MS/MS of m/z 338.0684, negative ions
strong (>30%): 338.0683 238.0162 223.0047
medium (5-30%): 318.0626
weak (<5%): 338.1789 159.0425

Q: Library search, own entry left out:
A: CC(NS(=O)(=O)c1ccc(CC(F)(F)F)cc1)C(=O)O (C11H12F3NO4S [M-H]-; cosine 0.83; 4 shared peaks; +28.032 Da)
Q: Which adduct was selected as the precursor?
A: [M-H]-
Q: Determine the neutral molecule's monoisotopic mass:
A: 339.0752
Q: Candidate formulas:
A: C13H16F3NO4S (+1.4 ppm), C14H10ClN9 (+2.7 ppm), C10H15ClF5N3O2 (-4.8 ppm), C13H22ClNO3S2 (+8.0 ppm); 86 CHNOPSFCl formulas within 10 ppm
Q: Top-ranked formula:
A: C13H16F3NO4S
Q: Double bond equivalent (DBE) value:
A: 5
Q: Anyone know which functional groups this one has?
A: carboxylic acid, sulfonamide, benzene ring, trifluoromethyl
Q: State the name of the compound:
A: (2R)-3-methyl-2-[4-(2,2,2-trifluoroethyl)benzenesulfonamido]butanoic acid
Q: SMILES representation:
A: FC(F)(F)Cc1ccc(S(=O)(=O)NC(C(=O)O)C(C)C)cc1
Q: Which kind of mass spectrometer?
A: Bruker timsTOF Pro 2
Q: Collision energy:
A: 20 eV
Q: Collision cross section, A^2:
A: 172.9
